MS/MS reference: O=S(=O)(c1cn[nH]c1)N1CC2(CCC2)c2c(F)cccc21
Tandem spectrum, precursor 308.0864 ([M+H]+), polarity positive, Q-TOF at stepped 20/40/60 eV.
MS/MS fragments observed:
+ (≤ 5 %) | 101.039 [C8H5+], 150.070, 280.056 [C12H11FN3O2S+]
++ (5–30 %) | 68.037 [C3H4N2+], 69.045 [C3H5N2+], 133.007 [C3H5N2O2S+], 135.049, 161.064, 176.087 [C11H11FN+]
+++ (> 30 %) | 148.056 [C9H7FN+], 308.087 [C14H15FN3O2S+]
